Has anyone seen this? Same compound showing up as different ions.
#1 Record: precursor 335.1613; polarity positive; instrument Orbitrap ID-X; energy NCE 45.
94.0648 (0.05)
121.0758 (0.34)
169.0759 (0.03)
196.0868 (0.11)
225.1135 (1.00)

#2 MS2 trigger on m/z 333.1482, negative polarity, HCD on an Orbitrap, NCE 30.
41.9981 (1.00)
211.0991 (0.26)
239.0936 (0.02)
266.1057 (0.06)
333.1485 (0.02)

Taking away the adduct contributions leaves 334.1540 from 335.1613 as [M+H]+, 334.1555 from 333.1482 as [M-H]-.
1. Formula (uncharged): C18H18N6O
2. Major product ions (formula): from the [M+H]+ precursor, 225.1135 C13H13N4+; 196.0868 C12H10N3+; 121.0758 C7H9N2+
3. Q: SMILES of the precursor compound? C1(c2noc(CNc3nc(-c4cccnc4)nc4c3CCC4)n2)CC1
